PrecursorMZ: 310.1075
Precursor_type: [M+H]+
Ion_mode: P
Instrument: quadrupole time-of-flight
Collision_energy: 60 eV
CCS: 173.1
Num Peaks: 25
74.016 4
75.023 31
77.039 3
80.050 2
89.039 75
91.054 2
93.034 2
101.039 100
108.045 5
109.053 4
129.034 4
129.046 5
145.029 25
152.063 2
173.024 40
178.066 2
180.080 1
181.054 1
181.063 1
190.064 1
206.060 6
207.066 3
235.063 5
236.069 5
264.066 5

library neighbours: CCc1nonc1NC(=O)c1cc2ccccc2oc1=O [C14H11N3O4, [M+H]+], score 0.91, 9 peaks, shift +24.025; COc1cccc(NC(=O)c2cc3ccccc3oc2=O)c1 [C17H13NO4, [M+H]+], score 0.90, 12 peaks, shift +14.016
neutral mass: 309.1001
candidate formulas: C18H15NO4 (+0.4 ppm), C10H16F5NO4 (+0.9 ppm), C11H17F6NS (+5.3 ppm), C16H20FNS2 (-6.1 ppm), C7H16F4N5O2P (+7.9 ppm); 48 CHNOPSFCl formulas within 10 ppm
formula: C18H15NO4
precursor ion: C18H16NO4+
fragments: 173.024 C10H5O3+, 145.029 C9H5O2+, 101.039 C8H5+, 89.039 C7H5+, 75.023 C6H3+
name: N-(4-ethoxyphenyl)-2-oxo-2H-chromene-3-carboxamide
smiles: CCOc1ccc(NC(=O)c2cc3ccccc3oc2=O)cc1
